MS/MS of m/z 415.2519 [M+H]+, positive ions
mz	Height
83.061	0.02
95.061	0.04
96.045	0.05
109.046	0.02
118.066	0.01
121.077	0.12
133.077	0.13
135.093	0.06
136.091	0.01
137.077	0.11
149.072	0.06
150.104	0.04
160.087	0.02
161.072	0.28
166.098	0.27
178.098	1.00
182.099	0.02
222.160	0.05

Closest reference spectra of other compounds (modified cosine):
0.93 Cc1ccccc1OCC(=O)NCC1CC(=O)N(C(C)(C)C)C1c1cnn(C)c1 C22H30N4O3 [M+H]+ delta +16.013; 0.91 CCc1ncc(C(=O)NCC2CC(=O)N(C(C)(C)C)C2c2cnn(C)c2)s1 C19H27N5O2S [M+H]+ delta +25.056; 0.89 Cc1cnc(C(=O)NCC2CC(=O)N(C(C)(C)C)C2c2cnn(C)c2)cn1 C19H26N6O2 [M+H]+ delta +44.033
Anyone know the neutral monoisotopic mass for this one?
414.2431
Possible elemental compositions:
C23H31FN4O2 (+3.7 ppm), C12H31FN10O5 (-4.0 ppm), C18H32ClFN8 (+5.7 ppm); 69 CHNOPSFCl formulas within 10 ppm
Neutral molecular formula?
C23H31FN4O2
Assign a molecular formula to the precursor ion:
C23H32FN4O2+
Product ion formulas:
222.160 C12H20N3O+; 137.077 C9H10F+; 96.045 C5H6NO+
What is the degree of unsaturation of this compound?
10
Inferred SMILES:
Cn1cc(C2C(CNC(=O)C(C)(C)c3cccc(F)c3)CC(=O)N2C(C)(C)C)cn1
Instrument:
Bruker timsTOF Pro 2
Collision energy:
40 eV
CCS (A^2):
200.5
